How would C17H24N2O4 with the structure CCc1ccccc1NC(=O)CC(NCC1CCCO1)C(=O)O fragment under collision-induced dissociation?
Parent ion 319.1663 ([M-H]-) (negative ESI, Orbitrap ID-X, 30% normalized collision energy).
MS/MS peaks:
(71.0137 22) C3H3O2-,(120.0819 458) C8H10N-,(126.0924 95) C7H12NO-,(154.0875 43) C8H12NO2-,(156.0666 133) C7H10NO3-,(156.0818 51) C11H10N-,(174.0925 999) C11H12NO-,(198.0773 140) C9H12NO4-,(218.0825 995) C12H12NO3-,(259.1456 199) C15H19N2O2-,(273.1617 43) C16H21N2O2-,(275.1769 47) C16H23N2O2-,(301.1564 82) C17H21N2O3-,(319.1672 341) C17H23N2O4-
